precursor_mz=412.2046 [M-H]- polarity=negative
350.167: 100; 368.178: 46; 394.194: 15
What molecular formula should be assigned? C21H28BN3O5
Functional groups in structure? amide, alcohol, benzene ring, pyridine
Structural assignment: CC(C)CC(NC(=O)C(NC(=O)c1cccc(-c2ccccc2)n1)C(C)O)B(O)O
Compound: Delanzomib
Instrument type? Orbitrap ID-X
Which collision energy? NCE 20
